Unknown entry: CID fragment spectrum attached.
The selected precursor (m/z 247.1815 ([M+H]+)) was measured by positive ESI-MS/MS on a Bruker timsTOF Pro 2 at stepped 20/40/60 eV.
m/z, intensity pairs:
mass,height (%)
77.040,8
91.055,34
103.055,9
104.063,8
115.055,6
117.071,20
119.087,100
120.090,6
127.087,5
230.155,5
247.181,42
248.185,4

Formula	C15H22N2O
Smiles	O=C(N)C1CN(Cc2ccccc2CC)CC1C
